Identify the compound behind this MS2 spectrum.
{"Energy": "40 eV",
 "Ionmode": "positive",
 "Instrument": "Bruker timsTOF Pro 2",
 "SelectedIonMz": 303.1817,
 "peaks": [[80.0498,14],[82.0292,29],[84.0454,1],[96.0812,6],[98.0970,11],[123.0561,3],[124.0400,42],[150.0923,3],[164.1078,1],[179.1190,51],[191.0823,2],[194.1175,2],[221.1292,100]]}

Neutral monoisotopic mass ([M+H]+): 303.1817 - 1.0073 = 302.1744 Da
Of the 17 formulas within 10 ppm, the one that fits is C16H22N4O2 (+0.5 ppm, RDBE 8).
Proposed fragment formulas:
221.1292 C12H17N2O2+, loss of C4H6N2
179.1190 C10H15N2O+, loss of C6H8N2O
124.0400 C6H6NO2+, loss of C10H17N3
82.0292 C4H4NO+, loss of C12H19N3O
80.0498 C5H6N+, loss of C11H17N3O2
Our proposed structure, Cc1cnn(CC2CCCCN2C(=O)c2c(C)noc2C)c1, matches the formula C16H22N4O2.
